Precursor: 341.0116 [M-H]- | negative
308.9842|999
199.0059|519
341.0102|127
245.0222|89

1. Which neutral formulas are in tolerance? C12H11ClN4O4S (-0.2 ppm), C15H7ClF4N2O (+1.7 ppm), C13H6F4N4OS (-2.8 ppm), C9H12ClFN4O5S (-3.6 ppm), C8H18ClF2N2O2PS2 (-4.4 ppm); 70 CHNOPSFCl formulas within 5 ppm
2. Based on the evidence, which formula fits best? C12H11ClN4O4S
3. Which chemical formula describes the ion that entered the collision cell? C12H10ClN4O4S-
4. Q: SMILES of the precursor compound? COC(=O)c1ccccc1S(=O)(=O)NNc1ccc(Cl)nn1
5. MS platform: Orbitrap ID-X
6. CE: NCE 15%
